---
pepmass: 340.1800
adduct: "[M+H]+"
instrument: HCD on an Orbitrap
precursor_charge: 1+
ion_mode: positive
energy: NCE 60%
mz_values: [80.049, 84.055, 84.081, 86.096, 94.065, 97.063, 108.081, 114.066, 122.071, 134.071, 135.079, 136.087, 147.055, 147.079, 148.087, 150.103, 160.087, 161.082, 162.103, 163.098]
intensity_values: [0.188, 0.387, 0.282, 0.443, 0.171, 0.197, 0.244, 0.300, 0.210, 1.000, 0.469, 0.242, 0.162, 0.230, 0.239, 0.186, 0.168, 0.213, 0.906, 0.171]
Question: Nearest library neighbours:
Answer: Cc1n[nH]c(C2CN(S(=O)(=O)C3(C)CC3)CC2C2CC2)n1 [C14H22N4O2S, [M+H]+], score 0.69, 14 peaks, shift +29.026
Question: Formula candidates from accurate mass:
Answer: C15H25N5O2S (-0.5 ppm), C14H27ClFN3O3 (+0.7 ppm), C15H22F5N3 (-2.0 ppm), C12H23F2N5O4 (+2.7 ppm); 15 CHNOPSFCl formulas within 5 ppm
Question: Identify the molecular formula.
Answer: C15H25N5O2S
Question: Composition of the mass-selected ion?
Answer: C15H26N5O2S+
Question: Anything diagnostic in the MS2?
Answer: 84.081 = tetrahydropyridinium (piperidine type)
Question: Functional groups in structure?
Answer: sulfonamide; piperidine; pyrrolidine
Question: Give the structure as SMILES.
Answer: Cc1nc(C2CN(S(=O)(=O)N3CCCCC3)CC2C2CC2)n[nH]1
